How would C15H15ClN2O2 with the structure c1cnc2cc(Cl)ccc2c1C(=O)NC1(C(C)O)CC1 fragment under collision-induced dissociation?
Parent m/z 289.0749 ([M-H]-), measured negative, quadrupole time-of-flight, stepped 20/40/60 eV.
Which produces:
(98.062 5) C5H8NO-
(126.056 28) C6H8NO2-
(162.012 100) C9H5ClN-
(191.014 5)
(216.009 8)
(245.049 5) C13H10ClN2O-
(289.075 56) C15H14ClN2O2-
CCS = 166.3
